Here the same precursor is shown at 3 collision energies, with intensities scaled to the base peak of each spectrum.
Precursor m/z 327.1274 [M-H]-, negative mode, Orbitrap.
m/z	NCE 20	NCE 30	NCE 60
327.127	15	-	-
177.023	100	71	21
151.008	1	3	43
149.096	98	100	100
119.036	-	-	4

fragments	151.008 C5H3N4S-
formula	C17H20N4OS
smiles	S(CCOc1cc(C)ccc1C(C)C)c1ncnc2nc[nH]c12
